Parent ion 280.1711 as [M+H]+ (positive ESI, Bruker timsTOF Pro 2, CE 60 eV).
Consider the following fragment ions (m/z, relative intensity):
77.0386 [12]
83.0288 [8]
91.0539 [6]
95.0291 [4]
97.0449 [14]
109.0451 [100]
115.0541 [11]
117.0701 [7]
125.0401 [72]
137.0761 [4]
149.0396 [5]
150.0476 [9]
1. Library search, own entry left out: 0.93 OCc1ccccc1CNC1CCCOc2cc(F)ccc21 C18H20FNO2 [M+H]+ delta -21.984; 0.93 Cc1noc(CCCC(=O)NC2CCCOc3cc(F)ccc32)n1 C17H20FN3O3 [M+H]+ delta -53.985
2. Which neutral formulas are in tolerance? C9H22FN7S (-1.1 ppm), C16H22FNO2 (+1.3 ppm), C13H23F2NO3 (-2.8 ppm), C19H21NO (+5.4 ppm); 9 CHNOPSFCl formulas within 10 ppm
3. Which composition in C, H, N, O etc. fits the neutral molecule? C16H22FNO2
4. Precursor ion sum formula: C16H23FNO2+
5. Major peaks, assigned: 150.0476 C9H7FO+, 125.0401 C7H6FO+, 117.0701 C9H9+, 115.0541 C9H7+, 109.0451 C7H6F+, 97.0449 C6H6F+, 83.0288 C5H4F+, 77.0386 C6H5+
6. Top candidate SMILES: OC1CCCC1CNC1CCCOc2cc(F)ccc21
